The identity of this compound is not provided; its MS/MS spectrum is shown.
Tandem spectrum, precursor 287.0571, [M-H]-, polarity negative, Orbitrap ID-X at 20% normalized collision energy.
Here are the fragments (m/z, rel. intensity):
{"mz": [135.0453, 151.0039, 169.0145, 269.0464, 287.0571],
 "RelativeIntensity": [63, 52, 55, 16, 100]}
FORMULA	C15H12O6
SMILES	Oc1cc(C=CC(=O)c2ccc(O)c(O)c2O)ccc1O
NAME	Okanin
